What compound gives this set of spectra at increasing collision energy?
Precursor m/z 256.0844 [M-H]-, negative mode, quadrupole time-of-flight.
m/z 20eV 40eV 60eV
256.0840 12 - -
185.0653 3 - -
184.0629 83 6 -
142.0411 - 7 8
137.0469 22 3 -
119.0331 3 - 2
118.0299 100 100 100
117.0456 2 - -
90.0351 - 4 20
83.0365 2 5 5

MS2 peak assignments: 137.0469 C5H5N4O-, 118.0299 C7H4NO-, 90.0351 C6H4N-
Chemical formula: C12H11N5O2
Which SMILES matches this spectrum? CC(Oc1ccc(C#N)cc1)C(=O)Nc1nnc[nH]1
